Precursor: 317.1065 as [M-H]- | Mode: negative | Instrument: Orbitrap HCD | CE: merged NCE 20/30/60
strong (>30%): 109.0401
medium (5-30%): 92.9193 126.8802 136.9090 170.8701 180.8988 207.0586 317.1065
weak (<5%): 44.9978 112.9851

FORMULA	C15H18N4O2S
SMILES	Cc1ccc(OC2CCN(C(=O)Nc3cccs3)CC2)nn1
